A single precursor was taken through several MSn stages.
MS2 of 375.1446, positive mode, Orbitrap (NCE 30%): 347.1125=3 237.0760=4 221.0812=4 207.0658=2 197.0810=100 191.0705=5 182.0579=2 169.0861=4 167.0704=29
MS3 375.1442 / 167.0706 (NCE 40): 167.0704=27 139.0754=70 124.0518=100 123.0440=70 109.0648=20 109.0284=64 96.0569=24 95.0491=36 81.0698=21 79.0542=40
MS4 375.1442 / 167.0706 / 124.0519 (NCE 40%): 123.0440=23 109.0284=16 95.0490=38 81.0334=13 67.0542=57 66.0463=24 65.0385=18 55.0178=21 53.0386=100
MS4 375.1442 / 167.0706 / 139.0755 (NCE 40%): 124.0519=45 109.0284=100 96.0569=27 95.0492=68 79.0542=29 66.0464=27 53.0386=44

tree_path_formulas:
C20H23O7+, minus C11H12O4 gives C9H11O3+, minus C2H3O gives C7H8O2+
C20H23O7+, minus C11H12O4 gives C9H11O3+, minus CO gives C8H11O2+
{"adduct": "[M+H]+", "formula": "C20H22O7", "smiles": "COc1cc2c(cc1OC)C1Oc3c(cc(OC)c(OC)c3OC)C1CO2", "name": "2,3,8,9,10-pentamethoxy-6a,11a-dihydro-6H-[1]benzofuro[3,2-c]chromene"}
